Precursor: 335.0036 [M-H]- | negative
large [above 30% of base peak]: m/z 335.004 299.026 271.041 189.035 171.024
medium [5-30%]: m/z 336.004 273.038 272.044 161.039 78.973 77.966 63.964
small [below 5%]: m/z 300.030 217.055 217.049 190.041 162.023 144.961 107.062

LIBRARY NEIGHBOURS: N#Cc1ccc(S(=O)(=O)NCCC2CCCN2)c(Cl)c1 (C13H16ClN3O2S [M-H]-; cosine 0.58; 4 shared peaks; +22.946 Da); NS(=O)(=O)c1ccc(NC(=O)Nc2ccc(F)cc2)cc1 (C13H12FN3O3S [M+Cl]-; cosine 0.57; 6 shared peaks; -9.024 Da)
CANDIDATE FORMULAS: C12H14Cl2N2O3S (+2.0 ppm), C14H8O10 (-2.6 ppm), C15H10Cl2F4 (+3.9 ppm); 122 CHNOPSFCl formulas within 10 ppm
FORMULA: C12H14Cl2N2O3S
RDBE: 6
GROUPS: amide; sulfonamide; benzene ring; aryl chloride
SMILES: NC(=O)C1(NS(=O)(=O)c2c(Cl)cccc2Cl)CCCC1
INSTRUMENT: Bruker timsTOF Pro 2
COLLISION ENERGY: 20/40/60 eV combined
CCS: 164.7
